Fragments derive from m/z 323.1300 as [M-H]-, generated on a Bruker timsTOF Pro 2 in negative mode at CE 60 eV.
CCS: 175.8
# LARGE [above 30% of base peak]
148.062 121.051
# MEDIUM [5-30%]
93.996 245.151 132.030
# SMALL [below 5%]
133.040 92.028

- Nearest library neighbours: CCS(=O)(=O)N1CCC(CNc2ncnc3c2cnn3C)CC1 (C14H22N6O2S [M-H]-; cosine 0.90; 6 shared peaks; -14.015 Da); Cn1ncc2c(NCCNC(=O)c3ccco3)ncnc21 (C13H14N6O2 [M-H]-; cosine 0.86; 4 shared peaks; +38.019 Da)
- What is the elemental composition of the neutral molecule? C13H20N6O2S
- Main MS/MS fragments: 148.062 C6H6N5-; 121.051 C5H5N4-; 93.996 CH4NO2S-
- Candidate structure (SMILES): Cn1ncc2c(NCC3CCN(S(C)(=O)=O)CC3)ncnc21
